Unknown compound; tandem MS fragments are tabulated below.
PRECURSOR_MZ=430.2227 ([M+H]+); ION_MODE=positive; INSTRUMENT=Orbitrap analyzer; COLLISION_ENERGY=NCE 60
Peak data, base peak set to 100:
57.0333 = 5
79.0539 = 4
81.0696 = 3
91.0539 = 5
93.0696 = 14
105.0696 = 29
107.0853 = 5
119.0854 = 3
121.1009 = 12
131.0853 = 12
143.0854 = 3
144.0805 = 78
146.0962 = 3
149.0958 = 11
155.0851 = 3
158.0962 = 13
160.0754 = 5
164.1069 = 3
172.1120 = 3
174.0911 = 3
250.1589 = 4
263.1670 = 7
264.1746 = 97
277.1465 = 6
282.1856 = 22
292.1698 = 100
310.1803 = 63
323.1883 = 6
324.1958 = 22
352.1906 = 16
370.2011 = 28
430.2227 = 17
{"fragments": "370.2011 C22H28NO4+; 324.1958 C21H26NO2+; 310.1803 C20H24NO2+; 292.1698 C20H22NO+; 264.1746 C19H22N+", "neutral_losses": "C2H4O2 (acetic acid) to 370.2011", "formula": "C24H31NO6", "name": "Guan-fu base A", "smiles": "C=C1CC23CC4C5C6(C)CC(OC(C)=O)CC57C2C(O)C1C(OC(C)=O)C3(O)C7N4C6"}
